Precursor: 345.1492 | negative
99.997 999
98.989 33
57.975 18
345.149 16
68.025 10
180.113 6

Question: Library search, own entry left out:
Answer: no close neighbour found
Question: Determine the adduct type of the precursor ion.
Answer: [M-H]-
Question: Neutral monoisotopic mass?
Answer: 346.1576
Question: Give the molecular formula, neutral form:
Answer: C16H22N6OS
Question: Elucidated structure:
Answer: CN(C1CCCCC1)C(c1cnn(C)c1)c1sc2ncnn2c1O
Question: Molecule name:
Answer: 5-[[cyclohexyl(methyl)amino](1-methyl-1H-pyrazol-4-yl)methyl][1,3]thiazolo[3,2-b][1,2,4]triazol-6-ol
Question: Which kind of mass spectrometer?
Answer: Orbitrap ID-X
Question: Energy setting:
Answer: 45% (normalized)
